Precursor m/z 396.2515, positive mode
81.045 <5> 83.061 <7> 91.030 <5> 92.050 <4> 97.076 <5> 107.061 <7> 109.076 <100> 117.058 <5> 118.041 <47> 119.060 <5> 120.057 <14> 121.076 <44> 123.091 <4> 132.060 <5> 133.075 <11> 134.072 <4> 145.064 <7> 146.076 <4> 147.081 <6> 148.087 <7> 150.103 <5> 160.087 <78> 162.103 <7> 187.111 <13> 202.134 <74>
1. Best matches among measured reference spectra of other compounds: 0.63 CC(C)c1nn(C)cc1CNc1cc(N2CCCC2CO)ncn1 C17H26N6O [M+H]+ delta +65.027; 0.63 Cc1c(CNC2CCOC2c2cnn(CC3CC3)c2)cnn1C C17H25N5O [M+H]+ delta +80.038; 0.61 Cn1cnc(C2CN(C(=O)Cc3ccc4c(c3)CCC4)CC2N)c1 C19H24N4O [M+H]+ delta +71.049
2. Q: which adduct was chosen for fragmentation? [M+H]+
3. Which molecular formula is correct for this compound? C21H29N7O
4. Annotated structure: CC(C)c1cc(C(=O)N2CC(N)C(c3nccn3C)C2)c2cnn(C(C)C)c2n1
5. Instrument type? Bruker timsTOF Pro 2
6. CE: 60 eV
7. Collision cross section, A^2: 205.9
